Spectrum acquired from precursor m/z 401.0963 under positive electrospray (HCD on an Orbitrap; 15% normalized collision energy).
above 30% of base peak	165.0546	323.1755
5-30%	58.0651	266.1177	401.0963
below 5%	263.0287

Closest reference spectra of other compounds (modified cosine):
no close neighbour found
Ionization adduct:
[M+H]+
Which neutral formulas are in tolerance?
C18H19F3N2OS2 (-0.2 ppm), C20H17FN2O4S (-0.7 ppm), C15H17F5N2O3S (+2.5 ppm), C16H20ClF3O6 (-2.6 ppm), C13H20ClF2N4O4P (+2.9 ppm); 110 CHNOPSFCl formulas within 5 ppm
Predicted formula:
C20H17FN2O4S
Identify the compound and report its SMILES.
n1ccn(-c2cccc(F)c2)c(=O)c1SCC(=O)c1cc(OC)ccc1OC
